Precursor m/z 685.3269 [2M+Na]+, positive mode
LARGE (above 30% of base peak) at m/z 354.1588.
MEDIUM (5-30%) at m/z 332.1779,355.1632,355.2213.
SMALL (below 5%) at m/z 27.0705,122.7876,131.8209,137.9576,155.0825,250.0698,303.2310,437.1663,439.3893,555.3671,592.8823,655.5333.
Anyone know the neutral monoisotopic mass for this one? 331.1696. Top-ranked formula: C18H22FN3O2. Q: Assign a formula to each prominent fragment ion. 354.1588 C18H22FN3NaO2+. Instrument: Bruker timsTOF Pro 2. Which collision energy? 20/40/60 eV combined. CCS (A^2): 249.2.
